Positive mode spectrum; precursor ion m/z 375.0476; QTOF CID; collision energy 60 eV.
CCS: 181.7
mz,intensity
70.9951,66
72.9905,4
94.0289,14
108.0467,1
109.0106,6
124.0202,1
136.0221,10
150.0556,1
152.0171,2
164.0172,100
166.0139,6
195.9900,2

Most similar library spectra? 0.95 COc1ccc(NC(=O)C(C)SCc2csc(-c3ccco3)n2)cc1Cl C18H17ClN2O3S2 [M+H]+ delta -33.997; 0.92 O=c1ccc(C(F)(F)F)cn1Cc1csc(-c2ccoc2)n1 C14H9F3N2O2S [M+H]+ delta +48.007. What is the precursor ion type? [M+H]+. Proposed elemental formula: C17H14N2O4S2. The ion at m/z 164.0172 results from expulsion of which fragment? C9H9NO3S. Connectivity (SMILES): N(C(=O)CSCc1csc(-c2ccco2)n1)c1ccc2c(c1)OCO2.
